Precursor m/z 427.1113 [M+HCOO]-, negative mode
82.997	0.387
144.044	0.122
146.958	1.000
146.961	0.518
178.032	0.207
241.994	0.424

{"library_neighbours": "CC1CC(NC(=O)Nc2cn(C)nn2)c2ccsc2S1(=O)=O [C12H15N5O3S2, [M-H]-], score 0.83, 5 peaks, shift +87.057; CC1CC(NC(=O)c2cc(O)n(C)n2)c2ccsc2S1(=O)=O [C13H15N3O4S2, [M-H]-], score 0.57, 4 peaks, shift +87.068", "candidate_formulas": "C16H22N4O3S2 (-0.6 ppm), C16H25ClFO5P (+4.9 ppm), C14H21F3N4OS2 (+5.8 ppm), C15H25Cl2FN4S (-7.9 ppm), C13H17F3N4O6 (+8.1 ppm); 150 CHNOPSFCl formulas within 10 ppm", "formula": "C16H22N4O3S2", "smiles": "Cc1cc(NC(=O)NC2CC(C)S(=O)(=O)c3sccc32)nn1C(C)C", "instrument": "Bruker timsTOF Pro 2", "collision_energy": "40 eV", "ccs": "207.2"}
